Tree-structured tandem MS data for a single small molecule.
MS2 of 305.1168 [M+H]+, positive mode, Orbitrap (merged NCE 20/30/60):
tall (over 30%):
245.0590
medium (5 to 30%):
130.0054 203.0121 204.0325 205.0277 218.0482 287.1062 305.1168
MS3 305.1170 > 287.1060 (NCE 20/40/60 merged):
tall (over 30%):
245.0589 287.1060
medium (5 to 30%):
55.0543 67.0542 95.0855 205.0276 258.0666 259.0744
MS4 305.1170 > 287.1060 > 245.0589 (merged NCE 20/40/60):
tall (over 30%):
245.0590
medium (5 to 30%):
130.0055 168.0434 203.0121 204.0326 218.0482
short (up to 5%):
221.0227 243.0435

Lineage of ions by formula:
C15H18ClN4O+ -(H2O)-> C15H16ClN4+ -(C3H6)-> C12H10ClN4+
{"formula": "C15H17ClN4O", "smiles": "CC(O)CC1CCCN1c1nc2cc(Cl)ccn2c1C#N"}
